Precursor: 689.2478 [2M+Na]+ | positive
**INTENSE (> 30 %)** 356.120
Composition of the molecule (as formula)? C14H18F3N3O3. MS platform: Bruker timsTOF Pro 2. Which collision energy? 20/40/60 eV combined. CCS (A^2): 237.3.
